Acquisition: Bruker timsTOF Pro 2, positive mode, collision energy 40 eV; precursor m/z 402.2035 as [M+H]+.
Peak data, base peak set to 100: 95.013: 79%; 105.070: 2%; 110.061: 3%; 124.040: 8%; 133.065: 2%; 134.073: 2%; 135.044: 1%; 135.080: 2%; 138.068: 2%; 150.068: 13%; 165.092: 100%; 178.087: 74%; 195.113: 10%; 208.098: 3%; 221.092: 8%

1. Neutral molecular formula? C21H27N3O5
2. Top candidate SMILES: COc1ccc(CCNC(=O)NC2CCN(C(=O)c3ccoc3)CC2)cc1OC
